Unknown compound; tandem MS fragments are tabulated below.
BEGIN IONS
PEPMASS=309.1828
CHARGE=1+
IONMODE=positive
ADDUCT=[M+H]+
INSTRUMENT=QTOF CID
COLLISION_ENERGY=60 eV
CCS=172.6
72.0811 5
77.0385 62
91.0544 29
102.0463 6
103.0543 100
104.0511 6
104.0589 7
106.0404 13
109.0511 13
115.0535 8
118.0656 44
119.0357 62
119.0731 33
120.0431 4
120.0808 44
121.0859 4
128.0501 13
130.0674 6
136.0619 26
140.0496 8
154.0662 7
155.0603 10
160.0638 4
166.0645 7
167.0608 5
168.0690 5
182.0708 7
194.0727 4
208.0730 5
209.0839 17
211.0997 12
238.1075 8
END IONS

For [M+H]+ the neutral molecule weighs 309.1828 - 1.0073 = 308.1755.
At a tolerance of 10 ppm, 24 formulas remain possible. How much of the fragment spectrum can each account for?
C14H21FN6O -1.8 ppm, 90%
C17H20N6 +1.9 ppm, 96%
C16H24N2O4 +6.2 ppm, 83%
C14H24N6S -9.1 ppm, 81%
C17H20N6 accounts for the largest share of fragment intensity and is selected (+1.9 ppm, RDBE 11).
Fragment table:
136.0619 C5H6N5+, loss of C12H15N
128.0501 C9H6N+, loss of C8H15N5
120.0808 C8H10N+, loss of C9H11N5
119.0731 C8H9N+, loss of C9H12N5
119.0357 C5H3N4+, loss of C12H18N2
118.0656 C8H8N+, loss of C9H13N5
103.0543 C8H7+, loss of C9H14N6
91.0544 C7H7+, loss of C10H14N6; benzyl/tropylium
77.0385 C6H5+, loss of C11H16N6; phenyl
Answer: N-[2-phenyl-2-(pyrrolidin-1-yl)ethyl]-1H-pyrazolo[3,4-d]pyrimidin-4-amine; C17H20N6; c1ccccc1C(CNc1ncnc2[nH]ncc12)N1CCCC1
